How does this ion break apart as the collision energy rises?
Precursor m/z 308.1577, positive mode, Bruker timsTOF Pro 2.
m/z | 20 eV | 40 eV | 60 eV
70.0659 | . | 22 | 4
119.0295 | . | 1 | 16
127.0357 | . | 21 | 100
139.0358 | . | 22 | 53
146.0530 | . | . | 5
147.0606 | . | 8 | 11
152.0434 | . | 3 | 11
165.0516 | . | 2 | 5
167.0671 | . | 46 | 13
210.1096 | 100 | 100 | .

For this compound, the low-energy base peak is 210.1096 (C12H14F2N+) and the high-energy base peak is 127.0357 (C7H5F2+).
By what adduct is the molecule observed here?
[M+H]+
Major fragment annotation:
210.1096 C12H14F2N+; 167.0671 C10H9F2+; 152.0434 C9H6F2+; 147.0606 C10H8F+; 139.0358 C8H5F2+; 127.0357 C7H5F2+; 119.0295 C8H4F+; 70.0659 C4H8N+
Which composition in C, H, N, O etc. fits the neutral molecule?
C16H19F2N3O
What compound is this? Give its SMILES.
CCc1noc(CN2CCC(c3ccc(F)c(F)c3)CC2)n1
